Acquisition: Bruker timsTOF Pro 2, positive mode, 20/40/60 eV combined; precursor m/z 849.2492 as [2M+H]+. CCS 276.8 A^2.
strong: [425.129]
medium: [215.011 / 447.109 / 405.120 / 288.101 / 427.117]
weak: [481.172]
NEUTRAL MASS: 424.1203
PRECURSOR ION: C38H45F4N8O2S4+
FORMULA: C19H22F2N4OS2
RDBE: 10
GROUPS: amide, thiophene, pyrazole, thiazole
SMILES: CCCCN(C(=O)c1cc2c(C(F)F)nn(C)c2s1)C1CCc2ncsc2C1
